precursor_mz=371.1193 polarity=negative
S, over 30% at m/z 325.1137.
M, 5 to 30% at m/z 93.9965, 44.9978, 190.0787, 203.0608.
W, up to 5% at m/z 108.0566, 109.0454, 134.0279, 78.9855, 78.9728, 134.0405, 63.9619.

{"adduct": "[M+HCOO]-", "neutral_mass": "326.1213", "candidate_formulas": "C14H19FN4O2S (-0.5 ppm), C14H16F6N2 (-2.1 ppm), C16H20ClFN2O2 (+4.2 ppm), C9H22N6O3S2 (+5.0 ppm); 26 CHNOPSFCl formulas within 5 ppm", "formula": "C14H19FN4O2S", "precursor_ion": "C15H20FN4O4S-", "neutral_losses": "CH2O2 (formic acid from the adduct) to 325.1137", "rdbe": "7", "smiles": "Cc1cc(F)ccc1Cn1cc(C(C)(C)NS(C)(=O)=O)nn1", "instrument": "Orbitrap ID-X", "collision_energy": "stepped or merged NCE 15/20/60"}
